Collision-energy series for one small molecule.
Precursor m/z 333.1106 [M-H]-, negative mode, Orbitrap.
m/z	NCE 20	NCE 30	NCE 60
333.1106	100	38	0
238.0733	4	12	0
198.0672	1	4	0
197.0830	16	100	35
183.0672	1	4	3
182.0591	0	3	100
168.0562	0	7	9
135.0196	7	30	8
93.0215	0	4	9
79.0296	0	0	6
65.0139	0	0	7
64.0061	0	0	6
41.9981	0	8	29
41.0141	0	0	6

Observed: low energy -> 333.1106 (C17H13N6O2-) base peak; high energy -> 182.0591 (C10H6N4-) base peak.
- Assign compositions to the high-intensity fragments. 238.0733 C12H8N5O-; 197.0830 C11H9N4-; 182.0591 C10H6N4-; 135.0196 C6H3N2O2-; 41.9981 CNO-
- Anyone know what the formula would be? C17H14N6O2
- Tentative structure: Cn1nc(-c2ccccc2)c2c(NC(=O)c3cncc(O)c3)[nH]nc21
